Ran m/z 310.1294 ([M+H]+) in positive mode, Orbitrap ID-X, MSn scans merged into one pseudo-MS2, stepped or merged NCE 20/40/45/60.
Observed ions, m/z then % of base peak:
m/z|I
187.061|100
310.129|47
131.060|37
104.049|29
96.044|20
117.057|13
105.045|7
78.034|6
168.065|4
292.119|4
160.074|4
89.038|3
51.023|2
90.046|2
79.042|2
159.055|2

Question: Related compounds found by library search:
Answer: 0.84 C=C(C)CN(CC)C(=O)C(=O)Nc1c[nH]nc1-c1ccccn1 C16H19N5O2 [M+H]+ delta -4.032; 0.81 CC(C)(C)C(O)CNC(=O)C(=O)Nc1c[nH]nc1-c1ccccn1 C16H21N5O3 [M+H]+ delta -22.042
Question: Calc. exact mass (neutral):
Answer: 309.1226
Question: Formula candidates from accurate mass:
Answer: C13H19ClF3N3 (+0.5 ppm), C8H16F5N5O2 (-0.9 ppm), C16H15N5O2 (-1.5 ppm), C10H20ClF4N3O (-3.2 ppm), C13H21F2NO3S (+3.6 ppm); 15 CHNOPSFCl formulas within 5 ppm
Question: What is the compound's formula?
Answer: C16H15N5O2
Question: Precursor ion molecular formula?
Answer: C16H16N5O2+
Question: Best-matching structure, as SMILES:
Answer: O=C(Nc1cn[nH]c1-c1ccccn1)c1noc2c1CCCC2
